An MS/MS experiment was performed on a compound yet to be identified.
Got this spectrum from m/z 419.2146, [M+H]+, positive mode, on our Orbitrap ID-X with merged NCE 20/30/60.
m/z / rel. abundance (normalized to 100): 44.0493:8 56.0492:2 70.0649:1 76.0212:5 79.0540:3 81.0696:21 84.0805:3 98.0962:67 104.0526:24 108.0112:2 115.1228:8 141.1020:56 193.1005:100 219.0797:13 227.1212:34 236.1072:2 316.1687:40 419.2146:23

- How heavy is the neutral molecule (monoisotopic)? 418.2072
- Which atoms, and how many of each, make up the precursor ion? C18H35N4O3S2+
- MS2 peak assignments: 193.1005 C7H17N2O2S+, 141.1020 C7H13N2O+, 98.0962 C6H12N+
- From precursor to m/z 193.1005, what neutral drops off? C11H18N2OS
- Formula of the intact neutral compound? C18H34N4O3S2
- What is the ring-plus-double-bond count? 4
- Structure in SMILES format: CS(=O)(=O)NCC1CCCCN1C(=O)NCC1(N2CCSCC2)CCCC1
